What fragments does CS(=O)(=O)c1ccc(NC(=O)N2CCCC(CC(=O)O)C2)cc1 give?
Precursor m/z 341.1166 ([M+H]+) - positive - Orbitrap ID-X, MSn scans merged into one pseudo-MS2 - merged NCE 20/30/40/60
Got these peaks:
BEGIN PEAKS
#1 [126.091, 100] [C7H12NO+]
#2 [83.049, 9] [C5H7O+]
#3 [80.049, 8] [C5H6N+]
#4 [108.081, 8] [C7H10N+]
#5 [144.102, 8] [C7H14NO2+]
#6 [82.065, 7] [C5H8N+]
#7 [68.049, 7] [C4H6N+]
#8 [341.117, 6] [C15H21N2O5S+]
#9 [109.065, 5] [C7H9O+]
#10 [81.070, 4] [C6H9+]
#11 [83.073, 4] [C5H9N+]
#12 [56.049, 4] [C3H6N+]
#13 [84.081, 4] [C5H10N+]
#14 [44.049, 3] [C2H6N+]
#15 [70.065, 3] [C4H8N+]
#16 [53.039, 3] [C4H5+]
#17 [55.054, 3] [C4H7+]
#18 [81.033, 3] [C5H5O+]
#19 [79.054, 3] [C6H7+]
#20 [96.081, 3] [C6H10N+]
END PEAKS
